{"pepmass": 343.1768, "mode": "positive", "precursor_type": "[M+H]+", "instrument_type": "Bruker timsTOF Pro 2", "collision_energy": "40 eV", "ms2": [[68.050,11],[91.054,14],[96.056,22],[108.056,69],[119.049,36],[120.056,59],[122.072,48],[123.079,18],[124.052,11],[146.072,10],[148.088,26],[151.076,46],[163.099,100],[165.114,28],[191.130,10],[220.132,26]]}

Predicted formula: C18H22N4O3. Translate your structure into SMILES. COc1ccc(OC(C)C(=O)N2CCN(c3cnccn3)CC2)cc1.
